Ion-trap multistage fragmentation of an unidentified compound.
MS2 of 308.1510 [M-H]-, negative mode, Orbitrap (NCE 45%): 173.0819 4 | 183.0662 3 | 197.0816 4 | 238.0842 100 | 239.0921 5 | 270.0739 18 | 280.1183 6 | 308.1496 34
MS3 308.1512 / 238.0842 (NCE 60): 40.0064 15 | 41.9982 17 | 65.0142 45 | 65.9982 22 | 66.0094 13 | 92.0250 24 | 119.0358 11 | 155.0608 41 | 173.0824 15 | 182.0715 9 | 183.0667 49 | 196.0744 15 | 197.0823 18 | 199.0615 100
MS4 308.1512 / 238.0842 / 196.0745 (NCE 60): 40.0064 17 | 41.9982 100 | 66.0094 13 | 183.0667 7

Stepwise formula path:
C17H18N5O-, minus C4H8N gives C13H10N4O-, minus C2H2O gives C11H8N4-
- Molecular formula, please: C17H19N5O
- Output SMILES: c1(C)cccc(-c2nc3nc(CN4CCCC4)cc(=O)n3[nH]2)c1
- Which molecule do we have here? 2-(3-METHYLPHENYL)-5-[(PYRROLIDIN-1-YL)METHYL]-4H,7H-[1,2,4]TRIAZOLO[1,5-A]PYRIMIDIN-7-ONE
